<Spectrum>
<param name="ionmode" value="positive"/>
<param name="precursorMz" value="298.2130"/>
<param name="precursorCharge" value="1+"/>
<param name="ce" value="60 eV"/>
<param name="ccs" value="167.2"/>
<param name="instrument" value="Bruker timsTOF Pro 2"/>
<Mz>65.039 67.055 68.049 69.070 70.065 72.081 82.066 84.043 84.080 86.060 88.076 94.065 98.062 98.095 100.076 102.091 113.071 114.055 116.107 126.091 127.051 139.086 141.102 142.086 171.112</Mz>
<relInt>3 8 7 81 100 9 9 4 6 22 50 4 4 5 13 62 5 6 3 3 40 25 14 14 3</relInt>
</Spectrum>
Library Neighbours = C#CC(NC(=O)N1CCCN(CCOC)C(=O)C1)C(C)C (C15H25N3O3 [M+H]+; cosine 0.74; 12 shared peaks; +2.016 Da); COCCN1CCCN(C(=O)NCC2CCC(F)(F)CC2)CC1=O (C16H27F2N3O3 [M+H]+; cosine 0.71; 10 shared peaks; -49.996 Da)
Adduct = [M+H]+
Formula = C15H27N3O3
Precursor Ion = C15H28N3O3+
Fragments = 142.086 C7H12NO2+, 139.086 C7H11N2O+, 127.051 C5H7N2O2+, 102.091 C5H12NO+, 88.076 C4H10NO+, 86.060 C4H8NO+, 70.065 C4H8N+, 69.070 C5H9+
Groups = lactam; methoxy; urea
Smiles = C1CCC(N(C)C(=O)N2CCCN(CCOC)C(=O)C2)C1
